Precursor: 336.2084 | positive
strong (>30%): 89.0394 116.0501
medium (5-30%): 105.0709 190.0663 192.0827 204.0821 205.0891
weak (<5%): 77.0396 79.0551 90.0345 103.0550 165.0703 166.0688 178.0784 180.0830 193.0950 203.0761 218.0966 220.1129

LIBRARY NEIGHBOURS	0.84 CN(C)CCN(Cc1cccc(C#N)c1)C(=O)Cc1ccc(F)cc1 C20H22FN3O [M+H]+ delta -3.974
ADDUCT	[M+H]+
NEUTRAL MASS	335.1998
FORMULA	C21H25N3O
PRECURSOR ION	C21H26N3O+
GROUPS	amide; tertiary amine; nitrile; benzene ring
SMILES	c1(CN(CCN(C)C)C(=O)Cc2cccc(C)c2)cccc(C#N)c1
INSTRUMENT	Bruker timsTOF Pro 2
COLLISION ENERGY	60 eV
